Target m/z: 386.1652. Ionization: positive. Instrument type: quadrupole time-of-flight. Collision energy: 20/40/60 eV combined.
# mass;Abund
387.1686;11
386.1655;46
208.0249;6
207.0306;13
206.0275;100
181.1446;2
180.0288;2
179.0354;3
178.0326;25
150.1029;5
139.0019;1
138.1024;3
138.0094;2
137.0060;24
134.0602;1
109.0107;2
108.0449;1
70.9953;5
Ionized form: [M+H]+
State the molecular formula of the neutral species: C19H23N5O2S
Annotated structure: Cc1ccc(-c2nc(C)c(C(=O)N(C)Cc3nnc4n3CCCCC4)s2)o1
